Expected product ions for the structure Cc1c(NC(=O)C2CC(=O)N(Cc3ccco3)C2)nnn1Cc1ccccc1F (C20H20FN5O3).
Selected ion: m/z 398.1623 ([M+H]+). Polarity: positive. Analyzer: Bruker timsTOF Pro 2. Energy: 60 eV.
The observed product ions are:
mz = [109.045,81.034,83.030]
intensity = [100,44,10]
